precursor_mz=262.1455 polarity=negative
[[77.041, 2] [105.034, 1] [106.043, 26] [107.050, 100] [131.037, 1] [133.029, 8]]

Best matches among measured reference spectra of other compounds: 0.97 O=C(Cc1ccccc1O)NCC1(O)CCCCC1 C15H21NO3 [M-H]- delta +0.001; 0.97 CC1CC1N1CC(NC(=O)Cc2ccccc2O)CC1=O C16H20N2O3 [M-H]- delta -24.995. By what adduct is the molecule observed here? [M-H]-. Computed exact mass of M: 263.1521. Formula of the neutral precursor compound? C15H21NO3. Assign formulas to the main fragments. 133.029 C8H5O2-, 107.050 C7H7O-, 106.043 C7H6O-. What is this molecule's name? N-[(2-hydroxycyclohexyl)methyl]-2-(2-hydroxyphenyl)acetamide. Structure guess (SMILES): O=C(Cc1ccccc1O)NCC1CCCCC1O. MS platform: Bruker timsTOF Pro 2. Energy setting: 60 eV. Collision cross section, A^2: 160.5.
